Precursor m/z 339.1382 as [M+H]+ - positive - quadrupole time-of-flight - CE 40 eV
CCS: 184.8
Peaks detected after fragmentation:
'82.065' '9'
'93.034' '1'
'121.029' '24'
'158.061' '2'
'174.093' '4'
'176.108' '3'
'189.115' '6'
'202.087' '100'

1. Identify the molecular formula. C16H22N2O4S
2. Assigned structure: C1CCC(=O)N(c2ccc(C(=O)NCCS(=O)(=O)CC)cc2)C1
3. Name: N-[2-(ethanesulfonyl)ethyl]-4-(2-oxopiperidin-1-yl)benzamide
